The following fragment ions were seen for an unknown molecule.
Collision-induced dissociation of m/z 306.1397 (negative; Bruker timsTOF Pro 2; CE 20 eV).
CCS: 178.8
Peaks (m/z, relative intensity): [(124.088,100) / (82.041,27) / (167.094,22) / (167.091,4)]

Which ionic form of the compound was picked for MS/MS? [M-H]-. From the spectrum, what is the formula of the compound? C14H21N5OS. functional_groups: urea; pyrazole; thiazole. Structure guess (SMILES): CCCn1nccc1NC(=O)NCC(C)c1ncc(C)s1.
